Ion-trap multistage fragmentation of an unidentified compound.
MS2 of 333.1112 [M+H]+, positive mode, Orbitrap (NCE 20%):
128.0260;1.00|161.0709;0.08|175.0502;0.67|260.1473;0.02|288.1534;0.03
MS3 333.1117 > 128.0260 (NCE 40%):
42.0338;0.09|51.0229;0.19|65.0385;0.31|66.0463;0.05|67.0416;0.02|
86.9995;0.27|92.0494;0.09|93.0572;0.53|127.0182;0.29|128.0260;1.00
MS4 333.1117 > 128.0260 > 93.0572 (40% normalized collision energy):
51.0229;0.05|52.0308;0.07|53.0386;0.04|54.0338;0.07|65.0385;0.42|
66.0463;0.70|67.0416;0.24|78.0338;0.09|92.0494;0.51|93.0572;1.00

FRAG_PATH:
C16H18ClN4O2+ -(C10H11N3O2)-> C6H7ClN+ -(Cl)-> C6H7N+
Chemical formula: C16H17ClN4O2
Translate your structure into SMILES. CN(Cc1cc(Cl)cn1C)C(=O)c1ccc2[nH]c(=O)n(C)c2c1
Name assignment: N-[(4-chloro-1-methyl-1H-pyrrol-2-yl)methyl]-N,3-dimethyl-2-oxo-2,3-dihydro-1H-1,3-benzodiazole-5-carboxamide
